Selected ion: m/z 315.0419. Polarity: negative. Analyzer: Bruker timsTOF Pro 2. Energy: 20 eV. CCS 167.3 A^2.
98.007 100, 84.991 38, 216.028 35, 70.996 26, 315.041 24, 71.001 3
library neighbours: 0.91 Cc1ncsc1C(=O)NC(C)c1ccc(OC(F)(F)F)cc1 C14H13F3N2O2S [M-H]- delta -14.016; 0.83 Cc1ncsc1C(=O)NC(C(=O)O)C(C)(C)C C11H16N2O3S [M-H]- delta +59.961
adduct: [M-H]-
neutral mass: 316.0493
formula: C13H11F3N2O2S
precursor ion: C13H10F3N2O2S-
rdbe: 8
smiles: Cc1ncsc1C(=O)NCc1ccccc1OC(F)(F)F
